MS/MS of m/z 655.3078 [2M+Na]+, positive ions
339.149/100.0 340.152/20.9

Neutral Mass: 316.1587
Formula: C18H21FN2O2
Instrument: Bruker timsTOF Pro 2
Collision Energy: 20 eV
Ccs: 274.2
